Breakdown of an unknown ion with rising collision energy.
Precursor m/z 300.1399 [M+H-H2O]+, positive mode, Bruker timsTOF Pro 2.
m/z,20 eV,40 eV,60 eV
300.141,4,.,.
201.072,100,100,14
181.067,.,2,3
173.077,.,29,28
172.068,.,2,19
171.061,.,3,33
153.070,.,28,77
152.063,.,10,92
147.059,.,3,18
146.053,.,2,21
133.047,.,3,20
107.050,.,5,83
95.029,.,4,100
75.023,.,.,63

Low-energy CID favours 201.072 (C13H10FO+), whereas high-energy CID favours 95.029 (C6H4F+).
Molecular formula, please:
C18H20FNO3
Assigned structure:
CC(O)CCC(=O)NCc1ccc(Oc2ccc(F)cc2)cc1
